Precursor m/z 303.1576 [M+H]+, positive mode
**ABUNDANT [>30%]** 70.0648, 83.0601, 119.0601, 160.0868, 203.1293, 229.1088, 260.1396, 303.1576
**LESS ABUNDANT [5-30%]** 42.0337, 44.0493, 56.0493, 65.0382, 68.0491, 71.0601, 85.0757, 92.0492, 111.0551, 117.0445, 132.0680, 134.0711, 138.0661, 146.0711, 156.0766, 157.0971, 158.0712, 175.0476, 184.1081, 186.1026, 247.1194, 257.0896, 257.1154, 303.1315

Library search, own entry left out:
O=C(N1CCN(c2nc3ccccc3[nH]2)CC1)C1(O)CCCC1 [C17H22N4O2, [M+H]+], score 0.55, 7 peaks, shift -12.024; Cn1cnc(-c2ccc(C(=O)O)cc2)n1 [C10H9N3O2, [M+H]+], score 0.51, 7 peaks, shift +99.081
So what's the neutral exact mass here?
302.1491
Neutral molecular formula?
C14H18N6O2
Which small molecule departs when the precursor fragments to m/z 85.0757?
C10H10N4O2
Total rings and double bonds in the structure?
9
Structure, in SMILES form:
CCOC(=O)N1CCN(c2nnnn2-c2ccccc2)CC1
Identify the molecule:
ethyl 4-(1-phenyl-1H-tetraazol-5-yl)-1-piperazinecarboxylate
MS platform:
Orbitrap ID-X
CE:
NCE 20/30/60 merged
